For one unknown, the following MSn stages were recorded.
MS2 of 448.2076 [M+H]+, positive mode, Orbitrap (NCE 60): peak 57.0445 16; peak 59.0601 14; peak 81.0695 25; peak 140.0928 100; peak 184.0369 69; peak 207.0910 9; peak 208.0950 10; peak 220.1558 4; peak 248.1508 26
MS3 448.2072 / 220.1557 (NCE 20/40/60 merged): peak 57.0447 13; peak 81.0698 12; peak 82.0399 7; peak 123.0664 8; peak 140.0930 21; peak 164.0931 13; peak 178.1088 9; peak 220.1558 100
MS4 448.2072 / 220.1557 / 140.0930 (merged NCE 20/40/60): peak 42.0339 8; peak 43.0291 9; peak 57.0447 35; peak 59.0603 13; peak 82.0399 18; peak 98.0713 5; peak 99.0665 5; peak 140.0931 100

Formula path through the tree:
C21H25F3N7O+, minus C10H7F3N2O gives C11H18N5+, minus C6H8 gives C5H10N5+
formula	C21H24F3N7O
smiles	CNc1nc(C)nc(NC2CCCC(C(=O)NCc3ccc(C#N)cc3C(F)(F)F)C2)n1
